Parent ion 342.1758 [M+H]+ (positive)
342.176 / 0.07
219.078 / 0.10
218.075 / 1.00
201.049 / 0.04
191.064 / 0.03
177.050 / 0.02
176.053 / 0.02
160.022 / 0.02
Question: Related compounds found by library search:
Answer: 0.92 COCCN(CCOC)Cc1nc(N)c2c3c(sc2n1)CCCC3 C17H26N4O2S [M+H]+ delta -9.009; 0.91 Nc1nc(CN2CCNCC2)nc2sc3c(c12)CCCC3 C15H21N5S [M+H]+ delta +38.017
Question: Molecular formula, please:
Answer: C18H23N5S
Question: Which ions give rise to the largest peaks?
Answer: 218.075 C11H12N3S+, 201.049 C11H9N2S+, 191.064 C10H11N2S+
Question: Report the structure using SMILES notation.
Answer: CC1(C#N)CCN(Cc2nc(N)c3c4c(sc3n2)CCCC4)CC1
Question: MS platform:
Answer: Bruker timsTOF Pro 2
Question: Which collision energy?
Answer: 40 eV
Question: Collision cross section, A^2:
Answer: 181.4
